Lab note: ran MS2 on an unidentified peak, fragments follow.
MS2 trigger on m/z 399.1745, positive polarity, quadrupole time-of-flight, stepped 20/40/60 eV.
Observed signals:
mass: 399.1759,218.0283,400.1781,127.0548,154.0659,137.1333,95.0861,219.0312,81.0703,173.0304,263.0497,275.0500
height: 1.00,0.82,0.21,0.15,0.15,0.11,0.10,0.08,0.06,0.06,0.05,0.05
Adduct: [M+H]+
Precursor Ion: C22H27N2O3S+
Formula: C22H26N2O3S
Smiles: c1ccc2cccc3c2c1S(=O)(=O)N3CC(=O)N1CC2(C)CC1CC(C)(C)C2
